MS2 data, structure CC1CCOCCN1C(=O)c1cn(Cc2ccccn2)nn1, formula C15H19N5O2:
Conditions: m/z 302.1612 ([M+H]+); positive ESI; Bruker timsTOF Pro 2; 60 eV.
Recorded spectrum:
92.0496 100 C6H6N+
65.0382 15 C5H5+
131.0606 9
78.0333 7 C5H4N+
80.0493 6 C5H6N+
104.0502 5
106.0659 3 C7H8N+
132.0685 3
117.0570 3
77.0385 3 C6H5+
130.0650 2
CCS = 169.0
